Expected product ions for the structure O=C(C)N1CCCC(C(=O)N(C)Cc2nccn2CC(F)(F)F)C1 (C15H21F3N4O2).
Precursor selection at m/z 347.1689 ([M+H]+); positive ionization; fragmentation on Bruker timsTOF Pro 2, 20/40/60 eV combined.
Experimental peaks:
over 30%: 112.0763 [C6H10NO+] 163.0486 [C6H6F3N2+] 347.1710 [C15H22F3N4O2+]. 5 to 30%: 84.0812 [C5H10N+] 126.0921 [C7H12NO+] 151.0485 [C5H6F3N2+] 154.0872 [C8H12NO2+] 194.0909 [C7H11F3N3+]. up to 5%: 305.1595 [C13H20F3N4O+].
